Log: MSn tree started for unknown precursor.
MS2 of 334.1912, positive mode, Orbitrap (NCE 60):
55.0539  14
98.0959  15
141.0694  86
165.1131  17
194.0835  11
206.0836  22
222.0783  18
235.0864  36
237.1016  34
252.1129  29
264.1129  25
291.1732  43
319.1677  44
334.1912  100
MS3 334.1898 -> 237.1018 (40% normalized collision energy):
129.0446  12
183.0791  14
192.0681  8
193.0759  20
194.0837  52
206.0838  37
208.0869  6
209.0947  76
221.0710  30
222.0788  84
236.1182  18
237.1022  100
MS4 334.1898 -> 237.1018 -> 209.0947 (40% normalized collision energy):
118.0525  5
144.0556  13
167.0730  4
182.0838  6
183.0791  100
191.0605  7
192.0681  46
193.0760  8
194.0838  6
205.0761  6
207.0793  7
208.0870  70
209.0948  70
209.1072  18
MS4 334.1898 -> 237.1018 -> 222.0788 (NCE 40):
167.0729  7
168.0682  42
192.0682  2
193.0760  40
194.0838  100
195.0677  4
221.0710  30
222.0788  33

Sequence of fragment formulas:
C21H24N3O+ -(C6H11N)-> C15H13N2O+ -(N2)-> C15H13O+
C21H24N3O+ -(C6H11N)-> C15H13N2O+ -(CH3)-> C14H10N2O+
Adduct: [M+H]+. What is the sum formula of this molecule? C21H23N3O. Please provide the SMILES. c1(OC)ccc(-c2nc(N3CCCC(C)C3)c3ccccc3n2)cc1. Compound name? 2-(4-methoxyphenyl)-4-(3-methylpiperidin-1-yl)quinazoline.
